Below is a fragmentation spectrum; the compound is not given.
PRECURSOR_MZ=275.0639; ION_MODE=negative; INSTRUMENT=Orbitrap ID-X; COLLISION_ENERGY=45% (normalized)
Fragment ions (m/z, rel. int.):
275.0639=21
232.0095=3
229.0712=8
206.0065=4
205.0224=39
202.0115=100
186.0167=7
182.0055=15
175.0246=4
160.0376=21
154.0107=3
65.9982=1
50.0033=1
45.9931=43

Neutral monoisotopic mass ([M-H]-): 275.0639 + 1.0073 = 276.0712 Da
Taking C11H11F3N2O3 from the 21 candidates at 5 ppm (-3.6 ppm error, RDBE 6).
Assigned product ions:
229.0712 C11H10F3NO-, loss of a nitro radical (NO2)
186.0167 C8H3F3NO-, loss of C3H7NO2
175.0246 C7H4F3NO-, loss of C4H6NO2
160.0376 C7H5F3N-, loss of C4H5NO3
45.9931 NO2-, loss of C11H10F3NO
What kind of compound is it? Benzene and substituted derivatives / Trifluoromethylbenzenes
Final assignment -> flutamide, C11H11F3N2O3, CC(C)C(=O)Nc1ccc([N+](=O)[O-])c(C(F)(F)F)c1
